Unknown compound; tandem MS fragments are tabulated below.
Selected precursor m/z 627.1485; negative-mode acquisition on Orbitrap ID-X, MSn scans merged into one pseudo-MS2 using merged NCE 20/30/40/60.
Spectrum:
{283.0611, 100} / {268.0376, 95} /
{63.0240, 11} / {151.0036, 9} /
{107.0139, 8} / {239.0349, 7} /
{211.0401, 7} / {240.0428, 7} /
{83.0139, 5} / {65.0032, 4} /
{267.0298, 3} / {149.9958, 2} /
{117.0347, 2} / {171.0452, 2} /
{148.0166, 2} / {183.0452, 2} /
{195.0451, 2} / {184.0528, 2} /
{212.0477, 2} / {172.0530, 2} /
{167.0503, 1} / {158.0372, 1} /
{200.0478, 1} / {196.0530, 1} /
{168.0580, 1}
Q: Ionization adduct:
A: [M+Cl]-
Q: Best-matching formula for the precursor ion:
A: C28H32ClO14-
Q: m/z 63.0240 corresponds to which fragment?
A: C5H3-
Q: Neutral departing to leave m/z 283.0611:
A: C12H21ClO9
Q: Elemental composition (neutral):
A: C28H32O14
Q: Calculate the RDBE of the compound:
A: 13
Q: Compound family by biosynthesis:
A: Shikimates and Phenylpropanoids > Flavonoids > Flavones
Q: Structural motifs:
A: phenol, alcohol, methoxy, glycoside, benzene ring
Q: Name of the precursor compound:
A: Linarin
Q: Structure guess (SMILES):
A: O(C)c1ccc(-c2cc(=O)c3c(O)cc(OC4OC(COC5OC(C)C(O)C(O)C5O)C(O)C(O)C4O)cc3o2)cc1
Q: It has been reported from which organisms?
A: Buddleja officinalis, Cirsium japonicum, Chrysanthemum x morifolium, among others
